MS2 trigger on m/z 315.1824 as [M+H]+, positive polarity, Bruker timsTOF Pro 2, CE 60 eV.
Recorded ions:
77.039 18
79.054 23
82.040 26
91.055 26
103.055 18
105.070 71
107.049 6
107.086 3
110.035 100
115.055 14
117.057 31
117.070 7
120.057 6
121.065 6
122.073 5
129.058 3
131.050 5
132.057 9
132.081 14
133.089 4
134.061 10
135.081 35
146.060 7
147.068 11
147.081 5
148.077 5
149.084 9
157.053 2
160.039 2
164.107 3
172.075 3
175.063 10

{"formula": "C17H22N4O2", "groups": "methoxy, urea, benzene ring, pyrazole", "smiles": "C1c2cccc(OC)c2CCN1C(=O)Nc1ccn(C(C)C)n1"}
